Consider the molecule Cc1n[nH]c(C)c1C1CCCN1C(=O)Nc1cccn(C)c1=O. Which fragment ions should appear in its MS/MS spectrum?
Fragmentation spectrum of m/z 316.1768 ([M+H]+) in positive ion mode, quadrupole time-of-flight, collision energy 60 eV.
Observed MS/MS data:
68.0505 [0.15]
70.0662 [0.38]
80.0505 [0.17]
82.0535 [0.11]
93.0578 [0.11]
94.0655 [0.09]
95.0610 [0.73]
97.0766 [0.20]
107.0612 [0.15]
109.0768 [0.18]
110.0482 [0.20]
121.0770 [0.08]
123.0561 [0.40]
125.0716 [1.00]
149.1080 [0.10]
151.0509 [0.65]
Collision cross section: 171.3
